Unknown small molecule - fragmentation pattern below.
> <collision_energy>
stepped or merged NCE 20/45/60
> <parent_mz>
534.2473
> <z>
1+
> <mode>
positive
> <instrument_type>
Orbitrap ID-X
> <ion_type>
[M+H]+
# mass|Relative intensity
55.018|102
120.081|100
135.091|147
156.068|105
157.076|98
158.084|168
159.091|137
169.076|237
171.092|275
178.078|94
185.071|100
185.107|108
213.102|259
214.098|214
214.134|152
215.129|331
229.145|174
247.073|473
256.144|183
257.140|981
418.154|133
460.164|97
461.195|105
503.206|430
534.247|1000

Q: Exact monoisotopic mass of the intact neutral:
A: 533.2402
Q: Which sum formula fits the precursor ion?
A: C30H31F3N5O+
Q: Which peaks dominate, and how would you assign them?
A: 503.206 C29H26F3N4O+; 257.140 C14H17N4O+; 215.129 C12H15N4+
Q: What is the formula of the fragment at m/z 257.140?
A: C14H17N4O+
Q: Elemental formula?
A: C30H30F3N5O
Q: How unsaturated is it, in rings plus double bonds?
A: 17
Q: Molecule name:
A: ILK-IN-2
Q: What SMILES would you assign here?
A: CNC(=O)CCc1cc(-c2ccc(-c3ccc(C(F)(F)F)cc3)cc2)nn1-c1ccc(N2CCNCC2)cc1
